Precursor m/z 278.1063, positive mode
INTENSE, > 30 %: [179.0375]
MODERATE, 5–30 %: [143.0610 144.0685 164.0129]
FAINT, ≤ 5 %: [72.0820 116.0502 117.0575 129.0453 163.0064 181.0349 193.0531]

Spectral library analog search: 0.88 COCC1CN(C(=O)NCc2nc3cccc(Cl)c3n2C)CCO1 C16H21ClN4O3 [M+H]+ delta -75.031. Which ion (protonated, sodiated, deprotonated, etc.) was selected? [M+H]+. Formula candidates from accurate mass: C10H17FN3O3P (-0.5 ppm), C9H13F2N5O3 (+1.4 ppm), C14H16ClN3O (+3.0 ppm), C13H21Cl2NO (-3.6 ppm); 26 CHNOPSFCl formulas within 10 ppm. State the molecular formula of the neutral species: C14H16ClN3O. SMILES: C1(=O)CN(c2ccc(C#N)c(Cl)c2)CCCN1CC. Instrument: Bruker timsTOF Pro 2. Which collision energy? 40 eV. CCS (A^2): 169.9.
